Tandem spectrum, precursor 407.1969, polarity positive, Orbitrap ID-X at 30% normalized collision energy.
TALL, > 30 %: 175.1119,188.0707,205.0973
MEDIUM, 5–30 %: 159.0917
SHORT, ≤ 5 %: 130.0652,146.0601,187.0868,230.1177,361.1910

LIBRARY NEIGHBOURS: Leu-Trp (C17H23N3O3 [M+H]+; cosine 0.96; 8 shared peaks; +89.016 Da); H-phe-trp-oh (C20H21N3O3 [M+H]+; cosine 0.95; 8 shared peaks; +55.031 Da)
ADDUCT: [M+H]+
FORMULA: C24H26N2O4
FRAGMENTS: 205.0973 C11H13N2O2+; 188.0707 C11H10NO2+; 175.1119 C12H15O+
CLASS: Carboxylic acids and derivatives
GROUPS: carboxylic acid; amide; benzene ring; indole
SMILES: c12ccccc1[nH]cc2CC(NC(=O)Cc1ccc2c(c1)CCC(C)(C)O2)C(=O)O
